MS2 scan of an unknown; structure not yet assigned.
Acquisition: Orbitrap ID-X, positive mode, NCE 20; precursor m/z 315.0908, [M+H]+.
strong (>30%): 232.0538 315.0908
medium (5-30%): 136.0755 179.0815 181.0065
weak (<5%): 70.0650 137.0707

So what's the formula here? C15H14N4O2S. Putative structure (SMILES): Cc1cc(C2CCCN2C(=O)c2nc3cccnc3s2)no1.
